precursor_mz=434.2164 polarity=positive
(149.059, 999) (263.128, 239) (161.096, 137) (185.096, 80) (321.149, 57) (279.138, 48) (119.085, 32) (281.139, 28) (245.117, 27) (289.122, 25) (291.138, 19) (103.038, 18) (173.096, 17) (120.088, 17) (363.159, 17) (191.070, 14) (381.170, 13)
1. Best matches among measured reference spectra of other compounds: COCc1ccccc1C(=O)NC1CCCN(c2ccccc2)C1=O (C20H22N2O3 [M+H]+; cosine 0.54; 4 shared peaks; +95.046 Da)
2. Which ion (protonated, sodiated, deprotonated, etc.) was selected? [M+NH4]+
3. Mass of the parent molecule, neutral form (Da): 416.1835
4. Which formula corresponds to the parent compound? C23H28O7
5. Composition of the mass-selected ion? C23H32NO7+
6. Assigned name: Licogliflozin
7. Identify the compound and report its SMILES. CCc1ccc(C2OC(CO)C(O)C(O)C2O)cc1Cc1ccc2c(c1)OCCO2
8. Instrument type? Orbitrap ID-X
9. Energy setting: NCE 20
